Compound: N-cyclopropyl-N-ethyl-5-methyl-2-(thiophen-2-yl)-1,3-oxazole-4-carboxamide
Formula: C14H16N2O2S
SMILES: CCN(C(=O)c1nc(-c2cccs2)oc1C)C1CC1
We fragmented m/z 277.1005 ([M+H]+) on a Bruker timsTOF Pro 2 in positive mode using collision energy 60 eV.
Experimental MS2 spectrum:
strong (>30%): 122.0064 [C6H4NS+] 94.9953
medium (5-30%): 150.0013 [C7H4NOS+] 68.9797
weak (<5%): 148.9934 [C7H3NOS+] 84.0033 [C4H4S+]
